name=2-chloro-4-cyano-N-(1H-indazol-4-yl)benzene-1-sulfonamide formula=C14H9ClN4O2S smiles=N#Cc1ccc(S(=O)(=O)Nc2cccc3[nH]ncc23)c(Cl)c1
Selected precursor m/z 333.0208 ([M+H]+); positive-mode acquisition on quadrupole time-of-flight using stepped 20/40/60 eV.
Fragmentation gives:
79.0432=4|105.0461=9|106.0537=14|132.0568=9 (C7H6N3+)|133.0643=100
333.0220=47 (C14H10ClN4O2S+)
Ion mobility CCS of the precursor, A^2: 178.0
